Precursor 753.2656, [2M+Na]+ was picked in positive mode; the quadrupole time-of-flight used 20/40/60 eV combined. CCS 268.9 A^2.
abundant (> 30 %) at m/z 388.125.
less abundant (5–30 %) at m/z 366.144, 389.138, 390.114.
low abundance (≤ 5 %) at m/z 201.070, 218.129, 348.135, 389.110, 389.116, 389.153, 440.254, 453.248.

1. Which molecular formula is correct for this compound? C20H19N3O4
2. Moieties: amide; benzene ring
3. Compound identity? N-(3,4-dihydro-2H-1,5-benzodioxepin-7-yl)-2-(3-methyl-4-oxo-3,4-dihydrophthalazin-1-yl)acetamide
4. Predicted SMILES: Cn1nc(CC(=O)Nc2ccc3c(c2)OCCCO3)c2ccccc2c1=O
